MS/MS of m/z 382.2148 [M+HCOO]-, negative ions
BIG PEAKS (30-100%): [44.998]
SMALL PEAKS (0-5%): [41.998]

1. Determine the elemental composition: C18H28FN3O2
2. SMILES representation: C(NC(=O)NCC(CO)c1ccc(F)cc1)C1CCCCN1CC
3. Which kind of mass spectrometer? Orbitrap ID-X
4. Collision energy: 60% (normalized)
